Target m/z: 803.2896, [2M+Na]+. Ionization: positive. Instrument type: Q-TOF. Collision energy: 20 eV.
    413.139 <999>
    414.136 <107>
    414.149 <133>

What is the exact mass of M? 390.1514
Molecular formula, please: C22H22N4OS
Proposed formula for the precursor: C44H44N8NaO2S2+
